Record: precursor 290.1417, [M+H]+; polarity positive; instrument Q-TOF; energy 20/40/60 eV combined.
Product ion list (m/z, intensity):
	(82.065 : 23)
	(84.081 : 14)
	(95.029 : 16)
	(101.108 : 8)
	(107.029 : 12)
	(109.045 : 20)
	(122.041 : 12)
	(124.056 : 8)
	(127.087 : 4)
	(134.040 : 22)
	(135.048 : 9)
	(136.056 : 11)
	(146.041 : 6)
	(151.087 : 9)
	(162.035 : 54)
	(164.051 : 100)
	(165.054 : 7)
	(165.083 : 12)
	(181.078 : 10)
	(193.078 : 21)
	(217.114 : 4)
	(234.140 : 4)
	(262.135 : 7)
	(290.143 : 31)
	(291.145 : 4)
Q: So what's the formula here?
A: C14H16FN5O
Q: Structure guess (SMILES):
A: c1(-n2cc(C(=O)N3CCC(CN)C3)nn2)ccc(F)cc1
